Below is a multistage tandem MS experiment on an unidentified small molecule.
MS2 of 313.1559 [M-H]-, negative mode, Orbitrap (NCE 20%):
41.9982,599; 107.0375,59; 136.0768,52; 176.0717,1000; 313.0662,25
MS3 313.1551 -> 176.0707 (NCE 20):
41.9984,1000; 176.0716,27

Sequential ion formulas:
C18H21N2O3- -(C8H11NO)-> C10H10NO2-
Provide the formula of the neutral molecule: C18H22N2O3. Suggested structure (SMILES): c1cc(NC(=O)NCC(C)(O)c2ccccc2)ccc1OCC.
